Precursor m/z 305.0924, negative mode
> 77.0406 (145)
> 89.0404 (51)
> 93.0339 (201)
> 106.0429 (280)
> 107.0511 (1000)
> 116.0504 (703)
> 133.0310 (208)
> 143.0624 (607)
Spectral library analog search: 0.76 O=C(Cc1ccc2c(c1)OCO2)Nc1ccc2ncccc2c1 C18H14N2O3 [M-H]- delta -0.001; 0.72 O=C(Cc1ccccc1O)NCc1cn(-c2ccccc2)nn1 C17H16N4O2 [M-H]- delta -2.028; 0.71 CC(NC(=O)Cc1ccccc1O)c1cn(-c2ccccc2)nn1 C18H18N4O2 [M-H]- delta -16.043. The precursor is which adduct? [M-H]-. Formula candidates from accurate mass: C18H14N2O3 (-2.5 ppm), C9H16FN6O3P (-2.9 ppm), C17H19ClO3 (-8.5 ppm); 51 CHNOPSFCl formulas within 10 ppm. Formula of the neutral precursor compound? C18H14N2O3. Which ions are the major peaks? 143.0624 C9H7N2-, 133.0310 C8H5O2-, 116.0504 C8H6N-, 107.0511 C7H7O-, 106.0429 C7H6O-. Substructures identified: amide; benzene ring; pyridine. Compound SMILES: O=C(Cc1ccc2c(c1)OCO2)Nc1cnc2ccccc2c1. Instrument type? Bruker timsTOF Pro 2. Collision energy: 60 eV. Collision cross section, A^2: 188.7.
